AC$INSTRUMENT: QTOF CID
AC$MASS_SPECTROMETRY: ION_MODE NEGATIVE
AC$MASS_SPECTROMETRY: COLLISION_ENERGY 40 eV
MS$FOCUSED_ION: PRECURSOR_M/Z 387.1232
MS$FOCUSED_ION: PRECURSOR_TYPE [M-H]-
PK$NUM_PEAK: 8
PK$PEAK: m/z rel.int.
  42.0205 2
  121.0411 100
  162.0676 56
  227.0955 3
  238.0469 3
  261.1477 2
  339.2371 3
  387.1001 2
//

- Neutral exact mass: 388.1302
- Chemical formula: C19H21ClN4O3
- Write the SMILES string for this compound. C(CC)(CNC(=O)c1cc(Cn2cc(C)cn2)on1)Oc1ccccc1Cl
